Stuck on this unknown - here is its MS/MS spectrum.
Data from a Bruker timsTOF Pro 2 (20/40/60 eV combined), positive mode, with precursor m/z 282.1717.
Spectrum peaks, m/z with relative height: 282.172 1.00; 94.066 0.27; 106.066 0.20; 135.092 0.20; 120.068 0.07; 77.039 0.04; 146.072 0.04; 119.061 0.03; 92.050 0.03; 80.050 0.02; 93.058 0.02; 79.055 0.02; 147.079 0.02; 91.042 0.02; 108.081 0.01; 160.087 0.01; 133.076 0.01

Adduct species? [M+H]+. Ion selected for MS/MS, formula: C16H20N5+. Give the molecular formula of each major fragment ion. 135.092 C8H11N2+, 106.066 C7H8N+, 94.066 C6H8N+. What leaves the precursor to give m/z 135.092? C8H9N3. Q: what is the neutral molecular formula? C16H19N5. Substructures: aniline nitrogen; benzene ring; pyridine; imidazole. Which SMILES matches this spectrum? CN(C)c1cccc(CNc2nc3ccccc3n2C)n1.
